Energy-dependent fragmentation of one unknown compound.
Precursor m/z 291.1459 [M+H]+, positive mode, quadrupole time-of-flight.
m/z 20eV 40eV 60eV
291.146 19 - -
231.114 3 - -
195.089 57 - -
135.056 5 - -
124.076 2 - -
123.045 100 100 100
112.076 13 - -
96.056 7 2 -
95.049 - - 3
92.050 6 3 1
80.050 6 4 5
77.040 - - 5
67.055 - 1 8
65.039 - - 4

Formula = C14H18N4O3
Name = 4-[(3S,4S)-1-(3,5-dimethylfuran-2-carbonyl)-4-methoxypyrrolidin-3-yl]-1H-1,2,3-triazole
Smiles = C1(c2c[nH]nn2)CN(C(=O)c2oc(C)cc2C)CC1OC
